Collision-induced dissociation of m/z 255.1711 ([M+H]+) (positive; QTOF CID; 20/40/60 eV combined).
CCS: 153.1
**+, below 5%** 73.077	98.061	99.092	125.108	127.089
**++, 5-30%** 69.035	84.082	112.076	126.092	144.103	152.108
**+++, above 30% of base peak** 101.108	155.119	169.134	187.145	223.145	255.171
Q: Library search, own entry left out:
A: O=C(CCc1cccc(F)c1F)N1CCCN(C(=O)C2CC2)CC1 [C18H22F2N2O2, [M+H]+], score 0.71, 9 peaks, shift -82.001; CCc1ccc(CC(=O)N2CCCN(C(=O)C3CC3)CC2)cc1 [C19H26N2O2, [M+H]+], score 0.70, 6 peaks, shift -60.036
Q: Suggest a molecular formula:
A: C13H22N2O3
Q: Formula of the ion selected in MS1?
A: C13H23N2O3+
Q: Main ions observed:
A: 223.145 C12H19N2O2+; 187.145 C9H19N2O2+; 169.134 C9H17N2O+
Q: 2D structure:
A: C1CN(C(=O)C2CC2)CCCN1C(=O)CCOC
